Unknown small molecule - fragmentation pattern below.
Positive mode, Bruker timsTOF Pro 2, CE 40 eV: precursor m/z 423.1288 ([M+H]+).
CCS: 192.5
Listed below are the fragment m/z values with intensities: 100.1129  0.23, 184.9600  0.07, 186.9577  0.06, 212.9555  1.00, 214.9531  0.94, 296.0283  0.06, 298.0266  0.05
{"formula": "C20H27BrN2O3", "smiles": "C1CCCN(C(=O)C2CCN(C(=O)c3cc(OC)ccc3Br)CC2)CC1"}
